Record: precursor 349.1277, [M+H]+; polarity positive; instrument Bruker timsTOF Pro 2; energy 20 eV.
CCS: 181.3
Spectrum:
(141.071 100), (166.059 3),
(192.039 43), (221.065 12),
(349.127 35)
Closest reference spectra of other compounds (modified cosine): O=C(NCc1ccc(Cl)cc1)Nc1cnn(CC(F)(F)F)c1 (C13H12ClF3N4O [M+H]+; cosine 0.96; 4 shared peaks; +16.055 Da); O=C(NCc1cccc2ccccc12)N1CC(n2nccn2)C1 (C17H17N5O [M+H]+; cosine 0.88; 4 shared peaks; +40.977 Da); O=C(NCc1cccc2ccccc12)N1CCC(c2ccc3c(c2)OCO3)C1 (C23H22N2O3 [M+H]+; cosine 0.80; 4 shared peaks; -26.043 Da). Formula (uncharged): C17H15F3N4O. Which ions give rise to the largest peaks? 221.065 C7H8F3N4O+; 192.039 C6H5F3N3O+; 166.059 C5H7F3N3+. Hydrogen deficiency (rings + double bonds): 11. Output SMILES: c1c(NC(=O)NCc2ccc3ccccc3c2)cnn1CC(F)(F)F.
